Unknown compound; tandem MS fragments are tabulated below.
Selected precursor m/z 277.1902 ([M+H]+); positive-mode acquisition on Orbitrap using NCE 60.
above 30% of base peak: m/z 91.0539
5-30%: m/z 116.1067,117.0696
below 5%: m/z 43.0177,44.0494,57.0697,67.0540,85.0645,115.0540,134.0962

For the [M+H]+ case the neutral comes to 277.1902 - 1.0073 = 276.1829 Da.
Within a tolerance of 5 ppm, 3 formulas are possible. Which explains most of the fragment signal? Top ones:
C11H25ClN6 0.0 ppm, 8%
C9H21FN8O +2.5 ppm, 16%
C16H24N2O2 -3.1 ppm, 100%
Of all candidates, C16H24N2O2 explains the product ions best (-3.1 ppm, RDBE 6).
Fragment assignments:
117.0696 C9H9+, loss of C7H16N2O2
116.1067 C6H14NO+, loss of C10H11NO
91.0539 C7H7+, loss of C9H18N2O2; benzyl/tropylium
67.0540 C5H7+, loss of C11H18N2O2
57.0697 C4H9+, loss of C12H16N2O2; butyl cation
44.0494 C2H6N+, loss of C14H19NO2
Substructure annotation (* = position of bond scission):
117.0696 *C(*)CCc1ccccc1
116.1067 *N(C)C1CCOCC1
91.0539 *Cc1ccccc1
It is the C16H24N2O2 compound drawn as CN(C(=O)C(N)CCc1ccccc1)C1CCOCC1.
